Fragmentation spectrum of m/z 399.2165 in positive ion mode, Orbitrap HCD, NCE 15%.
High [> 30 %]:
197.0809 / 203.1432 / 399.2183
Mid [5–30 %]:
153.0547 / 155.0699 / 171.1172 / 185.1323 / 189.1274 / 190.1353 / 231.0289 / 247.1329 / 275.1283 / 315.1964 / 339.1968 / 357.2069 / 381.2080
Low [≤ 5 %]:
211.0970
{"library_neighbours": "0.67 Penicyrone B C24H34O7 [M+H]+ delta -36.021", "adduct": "[M+H-2H2O]+", "formula": "C24H34O7", "fragments": "381.2080 C24H29O4+, 357.2069 C22H29O4+, 203.1432 C14H19O+, 197.0809 C10H13O4+, 189.1274 C13H17O+", "class": "Fatty alcohols", "smiles": "COc1c(C)c(C(C)(O)C(O)C(C)=CC(C)=CC2(C)OC(C)C3(C)OC23)oc(=O)c1C", "name": "Verrucosidinol", "reported_from": "Penicillium aurantiogriseum"}
